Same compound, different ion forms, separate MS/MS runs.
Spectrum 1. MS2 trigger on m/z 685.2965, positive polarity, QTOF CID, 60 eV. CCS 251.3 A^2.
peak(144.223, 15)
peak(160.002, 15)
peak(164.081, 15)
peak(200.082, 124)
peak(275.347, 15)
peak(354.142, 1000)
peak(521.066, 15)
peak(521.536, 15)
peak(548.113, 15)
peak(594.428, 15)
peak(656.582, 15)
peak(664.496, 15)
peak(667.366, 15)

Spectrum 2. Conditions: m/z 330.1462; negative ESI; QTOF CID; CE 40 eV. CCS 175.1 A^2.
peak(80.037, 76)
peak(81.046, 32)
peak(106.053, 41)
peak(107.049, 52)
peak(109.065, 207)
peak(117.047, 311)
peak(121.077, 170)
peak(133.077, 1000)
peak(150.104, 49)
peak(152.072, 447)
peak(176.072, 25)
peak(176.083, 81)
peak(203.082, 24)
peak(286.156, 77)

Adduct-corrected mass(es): 331.1536 from 685.2965 as [2M+Na]+, 331.1535 from 330.1462 as [M-H]-.
1. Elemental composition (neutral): C17H21N3O4
2. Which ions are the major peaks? from the [M-H]- precursor, 152.072 C8H10NO2-; 133.077 C8H9N2-; 121.077 C7H9N2-; 117.047 C7H5N2-; 109.065 C7H9O-
3. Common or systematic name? 5-[1-(2,4,5-trimethylfuran-3-carbonyl)piperidin-2-yl]-1H-pyrazole-4-carboxylic acid
4. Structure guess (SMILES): Cc1oc(C)c(C(=O)N2CCCCC2c2[nH]ncc2C(=O)O)c1C
